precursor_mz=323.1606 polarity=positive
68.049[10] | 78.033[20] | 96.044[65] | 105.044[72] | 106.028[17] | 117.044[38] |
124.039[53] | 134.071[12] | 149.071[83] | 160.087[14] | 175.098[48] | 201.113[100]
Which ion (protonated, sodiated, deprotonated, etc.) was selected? [M+H]+
Exact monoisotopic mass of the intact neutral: 322.1542
Based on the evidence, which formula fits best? C17H18N6O
Fragment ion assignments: 201.113 C11H13N4+; 175.098 C9H11N4+; 160.087 C9H10N3+; 149.071 C8H9N2O+; 117.044 C7H5N2+; 106.028 C6H4NO+; 105.044 C6H5N2+; 78.033 C5H4N+
Molecular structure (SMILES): Cc1nc(NCCNC(=O)c2ccccn2)cc(-n2cccc2)n1
Which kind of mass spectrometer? Orbitrap ID-X
Collision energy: NCE 60%
